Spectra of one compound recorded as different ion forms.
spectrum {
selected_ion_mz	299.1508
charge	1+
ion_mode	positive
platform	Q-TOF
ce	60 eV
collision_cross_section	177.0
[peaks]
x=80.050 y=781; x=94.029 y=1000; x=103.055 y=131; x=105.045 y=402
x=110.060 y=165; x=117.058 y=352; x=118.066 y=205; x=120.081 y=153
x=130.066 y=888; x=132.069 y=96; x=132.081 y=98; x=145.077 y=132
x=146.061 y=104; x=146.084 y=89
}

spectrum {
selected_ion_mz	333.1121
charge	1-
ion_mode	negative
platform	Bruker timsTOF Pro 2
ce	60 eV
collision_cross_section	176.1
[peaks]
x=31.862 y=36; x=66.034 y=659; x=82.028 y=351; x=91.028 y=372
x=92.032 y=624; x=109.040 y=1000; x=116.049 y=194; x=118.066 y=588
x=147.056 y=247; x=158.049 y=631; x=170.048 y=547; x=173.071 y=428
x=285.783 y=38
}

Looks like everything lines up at 298.1435 from 299.1508 as [M+H]+; 298.1427 from 333.1121 as [M+Cl]- neutral.
formula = C16H18N4O2
fragments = from the [M+Cl]- precursor, 173.071 C10H9N2O-, 118.066 C8H8N-, 109.040 C5H5N2O-, 91.028 C5H3N2-, 66.034 C4H4N-
smiles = CN1C(=O)CC(CNC(=O)c2ccc[nH]2)C1c1ccncc1
name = N-{[(2R,3S)-1-methyl-5-oxo-2-(pyridin-4-yl)pyrrolidin-3-yl]methyl}-1H-pyrrole-2-carboxamide
